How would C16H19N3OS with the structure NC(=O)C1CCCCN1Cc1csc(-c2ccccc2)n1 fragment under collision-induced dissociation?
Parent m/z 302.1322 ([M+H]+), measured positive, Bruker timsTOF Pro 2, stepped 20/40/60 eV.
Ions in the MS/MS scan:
70.995; 6 / 104.050; 13 <C7H6N+> / 174.038; 83 <C10H8NS+> / 257.112; 100 <C15H17N2S+> / 302.133; 30 <C16H20N3OS+>
CCS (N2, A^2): 169.1
